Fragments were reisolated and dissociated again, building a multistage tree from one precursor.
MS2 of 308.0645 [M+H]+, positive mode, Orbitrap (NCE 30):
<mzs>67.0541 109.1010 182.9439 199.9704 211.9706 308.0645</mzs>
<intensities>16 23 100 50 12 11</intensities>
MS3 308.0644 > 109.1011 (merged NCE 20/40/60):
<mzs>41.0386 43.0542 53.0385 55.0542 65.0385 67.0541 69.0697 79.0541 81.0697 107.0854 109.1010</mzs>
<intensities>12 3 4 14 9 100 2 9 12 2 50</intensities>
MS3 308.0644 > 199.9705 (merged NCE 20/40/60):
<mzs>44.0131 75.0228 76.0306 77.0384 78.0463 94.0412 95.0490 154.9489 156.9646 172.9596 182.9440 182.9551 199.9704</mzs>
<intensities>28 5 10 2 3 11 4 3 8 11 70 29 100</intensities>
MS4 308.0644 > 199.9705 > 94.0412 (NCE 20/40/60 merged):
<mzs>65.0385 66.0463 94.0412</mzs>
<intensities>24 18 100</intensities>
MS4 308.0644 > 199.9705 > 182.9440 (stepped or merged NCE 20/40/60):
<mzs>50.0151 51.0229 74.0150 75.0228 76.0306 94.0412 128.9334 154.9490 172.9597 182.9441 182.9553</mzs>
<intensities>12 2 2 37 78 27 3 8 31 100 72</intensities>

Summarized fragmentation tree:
C15H19BrNO+ -(C7H6BrNO)-> C8H13+
C15H19BrNO+ -(C8H12)-> C7H7BrNO+ -(CHBrN)-> C6H6O+
C15H19BrNO+ -(C8H12)-> C7H7BrNO+ -(H3N)-> C7H4BrO+
Which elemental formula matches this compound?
C15H18BrNO
Deduced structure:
C(=O)(NCCC1=CCCCC1)c1ccccc1Br
